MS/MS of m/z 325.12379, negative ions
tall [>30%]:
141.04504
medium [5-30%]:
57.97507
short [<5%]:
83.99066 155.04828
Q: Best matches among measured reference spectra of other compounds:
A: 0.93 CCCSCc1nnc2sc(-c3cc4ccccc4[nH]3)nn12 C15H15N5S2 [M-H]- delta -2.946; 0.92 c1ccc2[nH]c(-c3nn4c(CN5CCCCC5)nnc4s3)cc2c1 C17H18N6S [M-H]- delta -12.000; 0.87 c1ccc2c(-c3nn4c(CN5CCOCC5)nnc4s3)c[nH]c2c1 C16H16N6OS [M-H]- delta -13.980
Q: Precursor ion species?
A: [M-H]-
Q: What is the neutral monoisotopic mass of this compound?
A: 326.1314
Q: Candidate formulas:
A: C14H20FN4O2P (+0.8 ppm), C16H18N6S (-0.9 ppm), C14H24ClFO5 (+4.4 ppm); 28 CHNOPSFCl formulas within 5 ppm
Q: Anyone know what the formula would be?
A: C16H18N6S
Q: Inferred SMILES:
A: CCN(CC)Cc1nnc2sc(-c3c[nH]c4ccccc34)nn12
Q: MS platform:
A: Orbitrap ID-X
Q: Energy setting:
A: NCE 60%
